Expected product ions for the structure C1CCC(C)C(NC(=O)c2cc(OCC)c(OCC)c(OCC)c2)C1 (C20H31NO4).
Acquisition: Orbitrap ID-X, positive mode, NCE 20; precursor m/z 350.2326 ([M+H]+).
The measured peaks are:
350.2323 100 C20H32NO4+
183.1017 23 C10H15O3+
254.1387 13 C13H20NO4+
211.1331 7 C12H19O3+
155.0702 7
237.1124 3 C13H17O4+
